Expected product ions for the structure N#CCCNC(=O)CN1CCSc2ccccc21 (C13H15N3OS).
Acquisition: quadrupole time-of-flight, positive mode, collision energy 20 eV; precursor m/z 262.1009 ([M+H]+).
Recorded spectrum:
"peak_mz","Int. (%)"
"136.0224","8"
"151.0457","11"
"164.0539","100"
"166.0495","5"
"262.1012","13"
